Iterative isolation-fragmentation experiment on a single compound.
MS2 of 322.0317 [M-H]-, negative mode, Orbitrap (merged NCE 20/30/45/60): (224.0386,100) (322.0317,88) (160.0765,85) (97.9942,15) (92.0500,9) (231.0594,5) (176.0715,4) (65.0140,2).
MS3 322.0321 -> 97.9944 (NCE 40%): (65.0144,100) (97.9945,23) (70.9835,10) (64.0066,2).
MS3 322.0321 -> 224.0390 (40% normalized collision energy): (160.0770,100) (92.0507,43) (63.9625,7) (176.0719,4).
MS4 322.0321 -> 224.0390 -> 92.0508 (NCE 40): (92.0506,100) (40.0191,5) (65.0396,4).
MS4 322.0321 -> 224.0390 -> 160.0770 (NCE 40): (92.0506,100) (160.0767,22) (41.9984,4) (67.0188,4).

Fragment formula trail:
C13H12N3O3S2- -(C10H10NO3S)-> C3H2N2S-
C13H12N3O3S2- -(C3H2N2S)-> C10H10NO3S- -(C4H4O3S)-> C6H6N-
C13H12N3O3S2- -(C3H2N2S)-> C10H10NO3S- -(O2S)-> C10H10NO-
formula	C13H13N3O3S2
smiles	O=C(Nc1ccc(S(=O)(=O)Nc2nccs2)cc1)C1CC1
